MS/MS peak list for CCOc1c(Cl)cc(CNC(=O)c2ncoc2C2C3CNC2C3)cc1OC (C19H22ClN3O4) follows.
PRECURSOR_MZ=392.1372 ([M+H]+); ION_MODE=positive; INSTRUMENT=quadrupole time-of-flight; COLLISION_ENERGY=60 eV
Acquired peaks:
intense (> 30 %): 155.998,171.021. moderate (5–30 %): 121.029,128.003. faint (≤ 5 %): 77.039,141.011.
Collision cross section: 182.0
